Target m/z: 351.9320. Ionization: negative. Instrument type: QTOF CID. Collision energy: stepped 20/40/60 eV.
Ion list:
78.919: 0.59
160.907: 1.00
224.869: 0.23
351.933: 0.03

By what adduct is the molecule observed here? [M-H]-
Provide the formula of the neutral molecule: C10H12BrNO4S2
Give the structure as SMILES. C(=O)(O)C1CCC(C)N1S(=O)(=O)c1sccc1Br
